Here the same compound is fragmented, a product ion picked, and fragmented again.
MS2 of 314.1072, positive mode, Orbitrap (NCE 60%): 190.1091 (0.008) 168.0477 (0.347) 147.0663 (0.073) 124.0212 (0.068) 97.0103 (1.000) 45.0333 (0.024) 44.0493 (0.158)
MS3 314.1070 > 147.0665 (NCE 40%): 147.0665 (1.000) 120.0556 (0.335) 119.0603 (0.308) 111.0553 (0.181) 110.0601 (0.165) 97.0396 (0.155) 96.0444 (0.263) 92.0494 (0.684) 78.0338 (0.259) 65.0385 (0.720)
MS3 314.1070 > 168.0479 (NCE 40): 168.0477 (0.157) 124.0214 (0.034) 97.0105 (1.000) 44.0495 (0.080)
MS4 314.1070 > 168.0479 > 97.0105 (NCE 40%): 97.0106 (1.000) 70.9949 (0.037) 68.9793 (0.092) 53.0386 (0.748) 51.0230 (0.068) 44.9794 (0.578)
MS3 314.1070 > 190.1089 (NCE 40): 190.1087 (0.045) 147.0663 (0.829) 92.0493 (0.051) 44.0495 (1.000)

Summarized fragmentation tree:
C15H16N5OS+ -(C8H9NOS)-> C7H7N4+
C15H16N5OS+ -(C7H6N4)-> C8H10NOS+ -(C3H5NO)-> C5H5S+
C15H16N5OS+ -(C6H4OS)-> C9H12N5+
Which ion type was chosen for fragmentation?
[M+H]+
Formula:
C15H15N5OS
Deduced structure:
O=C(Cc1ccsc1)NCCn1ccc(-c2cnccn2)n1
